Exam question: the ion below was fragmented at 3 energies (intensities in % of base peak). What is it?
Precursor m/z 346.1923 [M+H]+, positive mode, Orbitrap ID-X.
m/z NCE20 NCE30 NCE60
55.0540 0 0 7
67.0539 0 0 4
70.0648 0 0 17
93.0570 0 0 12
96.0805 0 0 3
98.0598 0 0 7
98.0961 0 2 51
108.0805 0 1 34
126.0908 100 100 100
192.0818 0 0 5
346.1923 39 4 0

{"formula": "C19H24FN3O2", "smiles": "CN1CCC(C(=O)N2CCCC(c3nc4ccc(F)cc4o3)C2)CC1"}
